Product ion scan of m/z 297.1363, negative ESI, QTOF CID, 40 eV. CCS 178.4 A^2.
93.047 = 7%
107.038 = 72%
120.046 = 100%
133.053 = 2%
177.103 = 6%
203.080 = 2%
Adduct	[M-H]-
Formula	C16H18N4O2
Fragments	177.103 C10H13N2O-, 120.046 C7H6NO-, 93.047 C5H5N2-
Smiles	O=C(Nc1ccncc1)N1CCN(c2ccc(O)cc2)CC1
